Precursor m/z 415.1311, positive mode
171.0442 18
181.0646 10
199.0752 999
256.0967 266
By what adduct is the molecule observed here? [M+H]+. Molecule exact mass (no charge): 414.1249. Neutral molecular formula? C21H22N2O5S. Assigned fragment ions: 256.0967 C15H14NO3+, 199.0752 C13H11O2+. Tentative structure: CCOc1ccc2ccccc2c1C(=O)NC1C(=O)N2C1SC(C)(C)C2C(=O)O. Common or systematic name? nafcillin. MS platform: Orbitrap ID-X. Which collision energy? NCE 20.
